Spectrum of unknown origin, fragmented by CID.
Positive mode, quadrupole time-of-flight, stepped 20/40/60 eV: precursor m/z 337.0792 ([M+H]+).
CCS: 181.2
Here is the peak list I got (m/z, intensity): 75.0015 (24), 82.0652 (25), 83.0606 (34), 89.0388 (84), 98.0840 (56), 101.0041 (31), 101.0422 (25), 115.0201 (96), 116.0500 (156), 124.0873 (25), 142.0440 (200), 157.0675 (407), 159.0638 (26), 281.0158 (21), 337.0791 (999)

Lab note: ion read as [M+H]+, so M = 337.0792 - 1.0073 = 336.0719 Da.
Q: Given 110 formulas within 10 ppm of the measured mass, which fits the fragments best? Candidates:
C12H10F2N8S +0.6 ppm, 100%
C14H16N4O2S2 +1.4 ppm, 98%
C11H17FN4O3S2 -2.0 ppm, 98%
C13H18ClFN2O3S +2.5 ppm, 100%
C12H18FN2O4PS +3.1 ppm, 100%
Explained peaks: C14H16N4O2S2 ties C12H10F2N8S. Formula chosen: C14H16N4O2S2 (+1.4 ppm, RDBE 9).
Fragments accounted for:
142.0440 C5H8N3S+, loss of C9H9NO2S
116.0500 C8H6N+, loss of C6H11N3O2S2
89.0388 C7H5+, loss of C7H12N4O2S2
So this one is N-(5-tert-butyl-1,3,4-thiadiazol-2-yl)-4-cyano-2-methylbenzene-1-sulfonamide, C14H16N4O2S2, with SMILES C(C)(C)(C)c1nnc(NS(=O)(=O)c2ccc(C#N)cc2C)s1.
